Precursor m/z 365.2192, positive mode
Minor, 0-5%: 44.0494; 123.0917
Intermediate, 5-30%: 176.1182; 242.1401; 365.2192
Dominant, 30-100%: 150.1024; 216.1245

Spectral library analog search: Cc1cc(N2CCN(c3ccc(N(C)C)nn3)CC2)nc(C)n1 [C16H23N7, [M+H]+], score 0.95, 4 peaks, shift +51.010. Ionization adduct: [M+H]+. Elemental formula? C19H24N8. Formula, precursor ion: C19H25N8+. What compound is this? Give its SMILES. Cc1cc(C)n(-c2cc(N3CCN(c4ncnc(C)c4C)CC3)ncn2)n1. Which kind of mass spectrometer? Orbitrap ID-X. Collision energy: 45% (normalized).
